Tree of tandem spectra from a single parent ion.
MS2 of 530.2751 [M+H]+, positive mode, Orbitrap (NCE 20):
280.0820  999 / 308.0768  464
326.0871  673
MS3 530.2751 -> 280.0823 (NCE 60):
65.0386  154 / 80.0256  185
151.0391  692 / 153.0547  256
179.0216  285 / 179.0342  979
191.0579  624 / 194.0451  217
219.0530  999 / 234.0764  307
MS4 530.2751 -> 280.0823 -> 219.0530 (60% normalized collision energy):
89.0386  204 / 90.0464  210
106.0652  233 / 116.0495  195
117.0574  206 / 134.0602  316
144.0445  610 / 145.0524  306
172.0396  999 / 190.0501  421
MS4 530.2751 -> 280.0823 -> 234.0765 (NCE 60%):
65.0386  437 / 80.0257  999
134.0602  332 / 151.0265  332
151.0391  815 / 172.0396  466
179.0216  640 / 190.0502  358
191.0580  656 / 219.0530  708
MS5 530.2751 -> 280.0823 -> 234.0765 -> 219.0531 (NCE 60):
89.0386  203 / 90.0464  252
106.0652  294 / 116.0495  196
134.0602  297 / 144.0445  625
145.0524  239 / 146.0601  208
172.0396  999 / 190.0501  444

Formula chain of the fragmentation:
C29H40NO8+ -(C16H26O2)-> C13H14NO6+ -(C2H5O2)-> C11H9NO4+
C29H40NO8+ -(C16H26O2)-> C13H14NO6+ -(CH2O2)-> C12H12NO4+ -(CH3)-> C11H9NO4+
formula	C29H39NO8
smiles	COc1cc2c(c(O)c1OCC=C(C)CCC=C(C)CCC=C(C)C)CN(C(CCC(=O)O)C(=O)O)C2=O
